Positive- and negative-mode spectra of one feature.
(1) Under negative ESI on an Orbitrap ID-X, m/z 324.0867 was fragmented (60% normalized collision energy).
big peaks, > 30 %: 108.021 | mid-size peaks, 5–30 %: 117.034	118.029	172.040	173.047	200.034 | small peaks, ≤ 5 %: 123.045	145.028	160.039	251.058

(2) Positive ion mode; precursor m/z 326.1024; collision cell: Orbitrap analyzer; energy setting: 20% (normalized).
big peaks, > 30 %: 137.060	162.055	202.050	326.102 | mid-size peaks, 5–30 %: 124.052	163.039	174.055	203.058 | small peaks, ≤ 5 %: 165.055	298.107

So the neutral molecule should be 325.0940 from 324.0867 as [M-H]-, 325.0951 from 326.1024 as [M+H]+.
What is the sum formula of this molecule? C18H15NO5
Annotate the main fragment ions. from the [M+H]+ precursor, 202.050 C11H8NO3+, 174.055 C10H8NO2+, 162.055 C9H8NO2+, 137.060 C8H9O2+, 124.052 C7H8O2+
Please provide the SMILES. c1c(NC(=O)COc2ccc(OC)cc2)c2ccccc2oc1=O
So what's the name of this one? 2-(4-methoxyphenoxy)-N-(2-oxo-2H-chromen-4-yl)acetamide
